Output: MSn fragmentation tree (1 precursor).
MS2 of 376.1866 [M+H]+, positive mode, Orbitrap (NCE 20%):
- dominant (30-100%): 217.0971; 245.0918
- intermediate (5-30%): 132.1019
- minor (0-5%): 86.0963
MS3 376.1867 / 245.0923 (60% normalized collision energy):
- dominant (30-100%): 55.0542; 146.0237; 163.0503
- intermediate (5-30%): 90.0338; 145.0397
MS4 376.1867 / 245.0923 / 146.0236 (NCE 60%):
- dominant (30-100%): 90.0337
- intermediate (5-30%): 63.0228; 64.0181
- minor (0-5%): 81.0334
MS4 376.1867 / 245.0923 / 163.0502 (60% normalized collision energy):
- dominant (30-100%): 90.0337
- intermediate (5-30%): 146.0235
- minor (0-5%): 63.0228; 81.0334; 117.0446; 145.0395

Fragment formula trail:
C19H26N3O5+, minus C6H13NO2 gives C13H13N2O3+, minus C5H9NO gives C8H4NO2+
C19H26N3O5+, minus C6H13NO2 gives C13H13N2O3+, minus C5H6O gives C8H7N2O2+
Question: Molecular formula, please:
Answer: C19H25N3O5
Question: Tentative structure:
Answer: CC(C)CC(NC(=O)C(C(C)C)n1c(=O)[nH]c2ccccc2c1=O)C(=O)O
Question: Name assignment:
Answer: EiM07-17670
